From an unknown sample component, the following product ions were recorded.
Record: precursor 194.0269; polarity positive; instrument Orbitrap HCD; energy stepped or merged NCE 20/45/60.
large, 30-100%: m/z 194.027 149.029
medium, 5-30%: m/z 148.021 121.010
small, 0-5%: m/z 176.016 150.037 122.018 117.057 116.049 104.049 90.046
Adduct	[M+H]+
Formula	C9H7NO2S
Groups	carboxylic acid; benzene ring; thiazole
Smiles	O=C(O)Cc1ccc2ncsc2c1
